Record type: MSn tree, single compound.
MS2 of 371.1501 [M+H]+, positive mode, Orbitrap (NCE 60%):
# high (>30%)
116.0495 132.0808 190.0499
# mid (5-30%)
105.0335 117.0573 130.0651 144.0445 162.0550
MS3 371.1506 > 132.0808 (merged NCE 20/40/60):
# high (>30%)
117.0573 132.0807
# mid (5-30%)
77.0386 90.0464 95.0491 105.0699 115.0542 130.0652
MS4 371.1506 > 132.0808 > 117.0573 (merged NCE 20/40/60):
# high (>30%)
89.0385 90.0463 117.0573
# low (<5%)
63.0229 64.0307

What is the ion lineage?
C22H19N4O2+ -(C13H9N3O2)-> C9H10N+ -(CH3)-> C8H7N+
Which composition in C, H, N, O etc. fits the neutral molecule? C22H18N4O2. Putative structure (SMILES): O=C(c1coc(-c2ccccc2)n1)N1CC(n2cccn2)Cc2ccccc21.
